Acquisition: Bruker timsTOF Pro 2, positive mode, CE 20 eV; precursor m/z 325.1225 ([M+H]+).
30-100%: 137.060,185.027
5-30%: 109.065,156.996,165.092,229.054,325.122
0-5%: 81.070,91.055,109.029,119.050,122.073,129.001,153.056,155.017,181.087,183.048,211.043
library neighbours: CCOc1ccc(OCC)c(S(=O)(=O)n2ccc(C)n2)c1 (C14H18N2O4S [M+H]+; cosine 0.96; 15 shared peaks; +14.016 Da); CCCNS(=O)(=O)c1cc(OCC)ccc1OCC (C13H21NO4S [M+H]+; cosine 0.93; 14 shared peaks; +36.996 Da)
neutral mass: 324.1144
formula: C15H20N2O4S
smiles: CCOc1ccc(OCC)c(S(=O)(=O)n2nc(C)cc2C)c1
